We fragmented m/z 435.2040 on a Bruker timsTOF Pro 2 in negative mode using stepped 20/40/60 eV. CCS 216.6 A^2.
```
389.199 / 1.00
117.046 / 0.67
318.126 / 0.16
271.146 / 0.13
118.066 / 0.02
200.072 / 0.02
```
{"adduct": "[M+HCOO]-", "neutral_mass": "390.2056", "formula": "C23H26N4O2", "fragments": "389.199 C23H25N4O2-, 318.126 C19H16N3O2-, 271.146 C16H19N2O2-, 117.046 C7H5N2-", "neutral_losses": "CH2O2 (formic acid from the adduct) to 389.199", "smiles": "CC(C)N1CC(C(=O)NCc2ccc(Cn3cnc4ccccc43)cc2)CC1=O"}
